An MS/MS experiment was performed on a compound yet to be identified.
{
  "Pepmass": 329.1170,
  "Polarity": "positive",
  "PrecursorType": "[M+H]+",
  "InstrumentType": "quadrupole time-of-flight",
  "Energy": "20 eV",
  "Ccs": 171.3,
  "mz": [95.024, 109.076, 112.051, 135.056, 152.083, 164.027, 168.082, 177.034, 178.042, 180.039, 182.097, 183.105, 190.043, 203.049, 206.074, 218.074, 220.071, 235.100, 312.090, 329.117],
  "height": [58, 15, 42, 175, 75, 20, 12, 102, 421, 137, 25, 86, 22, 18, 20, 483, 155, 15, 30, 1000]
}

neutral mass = 328.1091
precursor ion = C17H18ClN4O+
fragments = 178.042 C10H9ClN+, 152.083 C7H10N3O+, 135.056 C7H7N2O+
formula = C17H17ClN4O
rdbe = 11
groups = amide, benzene ring, indole, pyrazole, aryl chloride
smiles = O=C(NCCc1c[nH]c2ccc(Cl)cc12)c1ccnn1C1CC1
name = N-[2-(5-chloro-1H-indol-3-yl)ethyl]-1-cyclopropyl-1H-pyrazole-5-carboxamide
